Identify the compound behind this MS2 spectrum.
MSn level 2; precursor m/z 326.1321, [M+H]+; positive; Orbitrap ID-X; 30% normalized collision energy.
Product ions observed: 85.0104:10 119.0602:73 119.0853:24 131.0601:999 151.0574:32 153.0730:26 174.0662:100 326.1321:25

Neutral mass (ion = [M+H]+): 326.1321 - 1.0073 = 325.1248 Da.
Filtering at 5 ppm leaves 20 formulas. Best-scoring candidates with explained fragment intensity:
C18H19N3OS -0.2 ppm, 100%
C10H15N9O4 +0.4 ppm, 99%
C15H17F2N3O3 +3.2 ppm, 95%
C15H20FN3O2S -3.7 ppm, 100%
C11H16FN9S +4.6 ppm, 92%
Tie-break: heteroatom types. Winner C18H19N3OS (-0.2 ppm, RDBE 11); runner-up C15H20FN3O2S needs more element kinds.
The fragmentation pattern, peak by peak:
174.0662 C9H8N3O+, loss of C9H12S
151.0574 C9H11S+, loss of C9H9N3O
131.0601 C8H7N2+, loss of C10H13NOS
119.0602 C7H7N2+, loss of C11H13NOS
Here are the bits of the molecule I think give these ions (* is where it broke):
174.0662 *C(=O)NCc1cnn2ccccc12
151.0574 *C1(c2cccs2)CCCC1
131.0601 *Cc1cnn2ccccc12
119.0602 *c1cnn2ccccc12
The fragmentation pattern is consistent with O=C(NCc1cnn2ccccc12)C1(c2cccs2)CCCC1, formula C18H19N3OS.
